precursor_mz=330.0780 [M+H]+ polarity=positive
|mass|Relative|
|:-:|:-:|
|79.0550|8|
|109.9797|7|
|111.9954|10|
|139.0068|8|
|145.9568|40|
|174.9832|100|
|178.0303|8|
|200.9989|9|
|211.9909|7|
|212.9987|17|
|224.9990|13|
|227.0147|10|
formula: C14H17Cl2N3O2
fragments: 227.0147 C10H9Cl2N2+, 224.9990 C10H7Cl2N2+, 212.9987 C9H7Cl2N2+, 174.9832 C6H5Cl2N2+, 145.9568 C5H2Cl2N+
smiles: CNC(=O)C12CCOCC1CN(c1ncc(Cl)cc1Cl)C2
instrument: Bruker timsTOF Pro 2
collision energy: 60 eV
ccs: 169.5
